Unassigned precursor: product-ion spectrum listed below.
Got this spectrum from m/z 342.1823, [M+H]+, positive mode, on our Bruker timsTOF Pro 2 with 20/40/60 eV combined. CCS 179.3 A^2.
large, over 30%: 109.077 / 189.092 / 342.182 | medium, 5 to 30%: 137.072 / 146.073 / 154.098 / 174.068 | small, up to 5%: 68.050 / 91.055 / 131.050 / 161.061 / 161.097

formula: C19H23N3O3
smiles: O(C)c1ccc2oc(C(C)NC(=O)Cc3c(C)n[nH]c3C)c(C)c2c1
